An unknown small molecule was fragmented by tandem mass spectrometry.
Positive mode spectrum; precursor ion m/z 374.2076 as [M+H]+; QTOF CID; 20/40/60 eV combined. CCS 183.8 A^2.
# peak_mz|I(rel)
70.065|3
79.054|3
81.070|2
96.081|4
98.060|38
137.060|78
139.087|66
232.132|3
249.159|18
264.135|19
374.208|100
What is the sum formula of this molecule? C20H27N3O4. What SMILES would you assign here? CCc1oc(C(=O)N2CC3CCC2CN3C(=O)C2CCCC(=O)N2)cc1C. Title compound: (6R)-6-[5-(5-ethyl-4-methylfuran-2-carbonyl)-2,5-diazabicyclo[2.2.2]octane-2-carbonyl]piperidin-2-one.
